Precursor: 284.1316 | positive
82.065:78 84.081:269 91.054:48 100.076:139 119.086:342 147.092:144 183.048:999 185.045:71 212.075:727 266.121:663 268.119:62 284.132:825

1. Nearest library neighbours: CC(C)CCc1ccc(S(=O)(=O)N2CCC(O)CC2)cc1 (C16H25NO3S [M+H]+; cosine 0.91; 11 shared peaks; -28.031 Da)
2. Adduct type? [M+H]+
3. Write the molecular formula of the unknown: C14H21NO3S
4. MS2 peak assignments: 266.121 C14H20NO2S+, 212.075 C10H14NO2S+, 183.048 C9H11O2S+, 119.086 C9H11+, 100.076 C5H10NO+, 91.054 C7H7+, 84.081 C5H10N+, 82.065 C5H8N+
5. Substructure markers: 91.054 = benzyl/tropylium, 84.081 = tetrahydropyridinium (piperidine type)
6. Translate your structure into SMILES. CCCc1ccc(S(=O)(=O)N2CCC(O)CC2)cc1
7. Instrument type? Bruker timsTOF Pro 2
8. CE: 20 eV
9. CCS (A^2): 165.4
